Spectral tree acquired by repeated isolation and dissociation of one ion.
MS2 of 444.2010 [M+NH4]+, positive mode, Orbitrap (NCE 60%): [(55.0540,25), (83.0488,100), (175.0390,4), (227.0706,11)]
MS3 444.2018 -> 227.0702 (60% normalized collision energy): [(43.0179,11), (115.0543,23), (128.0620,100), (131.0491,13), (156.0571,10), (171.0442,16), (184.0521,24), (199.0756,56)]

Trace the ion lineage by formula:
C24H30NO7+ -(C10H19NO4)-> C14H11O3+
Formula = C24H26O7
Class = Phenylpropanoids and polyketides > Coumarins and derivatives > Pyranocoumarins
Smiles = CC(C)=CC(=O)OC1c2c(ccc3ccc(=O)oc23)OC(C)(C)C1OC(=O)C=C(C)C
Name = [8,8-dimethyl-9-(3-methylbut-2-enoyloxy)-2-oxo-9,10-dihydropyrano[2,3-f]chromen-10-yl] 3-methylbut-2-enoate
